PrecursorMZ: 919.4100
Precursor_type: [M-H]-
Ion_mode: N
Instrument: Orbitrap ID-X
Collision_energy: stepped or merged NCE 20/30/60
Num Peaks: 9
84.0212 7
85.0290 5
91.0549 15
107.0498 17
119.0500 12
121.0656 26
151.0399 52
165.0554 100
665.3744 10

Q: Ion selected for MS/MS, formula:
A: C50H63O16-
Q: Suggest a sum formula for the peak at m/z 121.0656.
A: C8H9O-
Q: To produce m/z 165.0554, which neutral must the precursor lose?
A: C41H54O13
Q: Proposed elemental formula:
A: C50H64O16
Q: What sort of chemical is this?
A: Phenylpropanoids and polyketides > Macrolides and analogues
Q: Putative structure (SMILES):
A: COc1cccc(C)c1C(=O)OC1CC(OC2C(O)CC(OC3CCCC4C3C=CC3CCCCC=CC5C=C(C(=O)O)C(C)CC56OC(=O)C(=C6O)OC(=O)C34C)OC2C)OC(C)C1O
Q: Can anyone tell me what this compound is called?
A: Deschlorothricin
